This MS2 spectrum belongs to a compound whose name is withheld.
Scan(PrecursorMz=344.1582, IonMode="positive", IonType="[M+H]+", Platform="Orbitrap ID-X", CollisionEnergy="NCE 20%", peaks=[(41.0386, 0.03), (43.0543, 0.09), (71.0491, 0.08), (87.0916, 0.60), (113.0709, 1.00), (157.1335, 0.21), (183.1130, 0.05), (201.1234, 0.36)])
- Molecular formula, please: C16H20F3N3O2
- Which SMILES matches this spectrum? CC(C)C(=O)N1CCN(C(=O)Nc2ccccc2C(F)(F)F)CC1
